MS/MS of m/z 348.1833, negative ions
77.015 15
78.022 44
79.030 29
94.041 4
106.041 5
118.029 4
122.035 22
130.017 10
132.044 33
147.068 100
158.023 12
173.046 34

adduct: [M-H]-
candidate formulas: C12H25ClFN9 (+0.1 ppm), C20H23N5O (+0.9 ppm), C18H28N3O2P (-3.8 ppm); 31 CHNOPSFCl formulas within 10 ppm
formula: C20H23N5O
precursor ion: C20H22N5O-
smiles: Cc1nc2ccc(NC(=O)N3C(C)CC(c4ccccc4)C3C)cn2n1
instrument: Bruker timsTOF Pro 2
collision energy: 60 eV
ccs: 193.6
